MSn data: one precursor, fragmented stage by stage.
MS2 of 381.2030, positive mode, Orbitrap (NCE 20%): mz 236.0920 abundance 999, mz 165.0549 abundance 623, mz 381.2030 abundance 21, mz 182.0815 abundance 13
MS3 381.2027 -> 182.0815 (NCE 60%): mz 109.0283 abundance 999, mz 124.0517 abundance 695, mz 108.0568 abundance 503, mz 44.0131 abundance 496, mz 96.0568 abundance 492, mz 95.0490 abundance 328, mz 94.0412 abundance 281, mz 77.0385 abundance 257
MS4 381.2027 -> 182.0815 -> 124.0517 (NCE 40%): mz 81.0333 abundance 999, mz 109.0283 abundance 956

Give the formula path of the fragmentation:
C19H29N2O6+ -(C10H17NO3)-> C9H12NO3+ -(C2H4NO)-> C7H8O2+
Q: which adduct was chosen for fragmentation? [M+H]+. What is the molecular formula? C19H28N2O6. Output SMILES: c1(OC)cc(C(=O)NCCC(=O)NC(CC(C)C)C(=O)OC)ccc1OC.
